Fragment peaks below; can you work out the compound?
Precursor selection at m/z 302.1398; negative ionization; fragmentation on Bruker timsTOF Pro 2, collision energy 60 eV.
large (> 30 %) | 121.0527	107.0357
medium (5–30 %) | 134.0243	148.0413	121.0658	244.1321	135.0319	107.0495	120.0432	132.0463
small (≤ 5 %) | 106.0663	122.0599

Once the [M-H]- adduct is accounted for, M = 302.1398 + 1.0073 = 303.1471 Da.
Of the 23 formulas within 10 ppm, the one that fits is C17H21NO4 (+0.1 ppm, RDBE 8).
So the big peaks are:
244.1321 C15H18NO2-, loss of C2H2O2
148.0413 C8H6NO2-, loss of C9H14O2
135.0319 C7H5NO2-, loss of C10H15O2
134.0243 C7H4NO2-, loss of C10H16O2
132.0463 C8H6NO-, loss of C9H14O3
121.0658 C8H9O-, loss of C9H11NO3
107.0495 C7H7O-, loss of C10H13NO3
106.0663 C7H8N-, loss of C10H12O4
Matched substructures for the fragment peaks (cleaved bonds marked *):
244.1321 *Oc1ccc(NC(=O)CC2=CCCCC2)c(C)c1
148.0413 *Oc1ccc(NC(*)=O)c(C)c1
132.0463 *C(=O)Nc1ccc(*)cc1C
121.0658 *C(=O)CC1=CCCCC1
Structure: c1(NC(=O)CC2=CCCCC2)ccc(OCC(=O)O)cc1C (C17H21NO4).
